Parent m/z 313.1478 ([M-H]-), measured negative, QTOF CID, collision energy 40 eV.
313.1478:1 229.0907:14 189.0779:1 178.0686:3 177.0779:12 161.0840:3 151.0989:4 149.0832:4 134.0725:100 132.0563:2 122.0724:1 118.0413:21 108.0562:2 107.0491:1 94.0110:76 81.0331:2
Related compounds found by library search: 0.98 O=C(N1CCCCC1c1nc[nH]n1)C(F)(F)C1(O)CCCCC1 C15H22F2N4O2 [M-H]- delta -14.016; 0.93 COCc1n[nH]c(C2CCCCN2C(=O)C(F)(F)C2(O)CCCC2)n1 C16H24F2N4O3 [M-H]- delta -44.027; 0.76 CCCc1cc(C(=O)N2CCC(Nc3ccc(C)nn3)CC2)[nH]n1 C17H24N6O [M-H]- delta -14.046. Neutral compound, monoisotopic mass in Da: 314.1554. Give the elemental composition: C14H20F2N4O2. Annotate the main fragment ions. 229.0907 C9H11F2N4O-; 177.0779 C8H9N4O-; 134.0725 C7H8N3-; 118.0413 C6H4N3-; 94.0110 C2H2F2NO-. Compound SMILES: O=C(N1CCCCC1c1nc[nH]n1)C(F)(F)C1(O)CCCC1.
